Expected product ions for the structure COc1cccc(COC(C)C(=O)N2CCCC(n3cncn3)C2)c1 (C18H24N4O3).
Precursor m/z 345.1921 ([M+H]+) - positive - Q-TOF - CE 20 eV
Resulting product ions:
Tall [>30%]: 121.065 [C8H9O+] 156.103 [C8H14NO2+] 345.192 [C18H25N4O3+] | Medium [5-30%]: 84.081 [C5H10N+] 276.160 [C16H22NO3+] | Short [<5%]: 190.099 [C10H12N3O+]
Collision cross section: 173.4
